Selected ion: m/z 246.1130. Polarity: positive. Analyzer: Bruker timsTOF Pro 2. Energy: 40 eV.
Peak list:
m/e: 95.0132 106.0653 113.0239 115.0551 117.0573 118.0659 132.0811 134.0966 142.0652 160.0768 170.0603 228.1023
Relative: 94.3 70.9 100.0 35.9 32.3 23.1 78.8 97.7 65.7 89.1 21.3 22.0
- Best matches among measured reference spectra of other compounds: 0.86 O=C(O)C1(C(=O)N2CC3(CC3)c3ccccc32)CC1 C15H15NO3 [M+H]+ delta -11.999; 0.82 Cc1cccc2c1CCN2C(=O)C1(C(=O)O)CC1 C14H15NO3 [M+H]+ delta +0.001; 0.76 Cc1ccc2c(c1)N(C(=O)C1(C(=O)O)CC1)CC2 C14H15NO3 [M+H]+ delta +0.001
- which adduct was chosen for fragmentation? [M+H]+
- Which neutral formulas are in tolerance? C14H15NO3 (+2.2 ppm), C9H16ClN5O (+5.7 ppm), C8H16N5O2P (+6.4 ppm), C7H12FN7O2 (+8.5 ppm); 12 CHNOPSFCl formulas within 10 ppm
- Composition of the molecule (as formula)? C14H15NO3
- Precursor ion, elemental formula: C14H16NO3+
- Product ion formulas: 160.0768 C10H10NO+, 142.0652 C10H8N+, 134.0966 C9H12N+, 132.0811 C9H10N+, 115.0551 C9H7+, 113.0239 C5H5O3+, 106.0653 C7H8N+, 95.0132 C5H3O2+
- How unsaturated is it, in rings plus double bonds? 8
- Does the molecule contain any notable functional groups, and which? carboxylic acid, amide, benzene ring
- Annotation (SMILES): CC1CN(C(=O)C2(C(=O)O)CC2)c2ccccc21
